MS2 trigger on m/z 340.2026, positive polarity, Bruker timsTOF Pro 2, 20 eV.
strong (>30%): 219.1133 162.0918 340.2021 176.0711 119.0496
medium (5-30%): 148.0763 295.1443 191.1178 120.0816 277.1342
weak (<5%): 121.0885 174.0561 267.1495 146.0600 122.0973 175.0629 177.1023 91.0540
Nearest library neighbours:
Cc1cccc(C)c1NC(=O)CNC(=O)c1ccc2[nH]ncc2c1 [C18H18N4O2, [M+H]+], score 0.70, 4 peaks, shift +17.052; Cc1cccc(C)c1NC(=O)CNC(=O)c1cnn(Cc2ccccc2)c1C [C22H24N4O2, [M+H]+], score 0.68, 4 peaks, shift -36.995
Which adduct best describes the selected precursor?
[M+H]+
Formula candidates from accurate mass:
C20H25N3O2 (+1.9 ppm), C14H27F2N3O4 (-4.8 ppm), C15H25F4N3O (+5.7 ppm), C13H22FN9O (+6.5 ppm), C17H26F5N (-9.5 ppm); 29 CHNOPSFCl formulas within 10 ppm
Candidate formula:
C20H25N3O2
Any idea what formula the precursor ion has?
C20H26N3O2+
Q: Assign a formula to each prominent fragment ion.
219.1133 C12H15N2O2+; 176.0711 C10H10NO2+; 162.0918 C10H12NO+; 148.0763 C9H10NO+; 119.0496 C8H7O+
Report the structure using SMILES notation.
CCc1ccccc1NC(=O)CNC(=O)c1ccc(CN(C)C)cc1
Compound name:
2-({4-[(dimethylamino)methyl]phenyl}formamido)-N-(2-ethylphenyl)acetamide
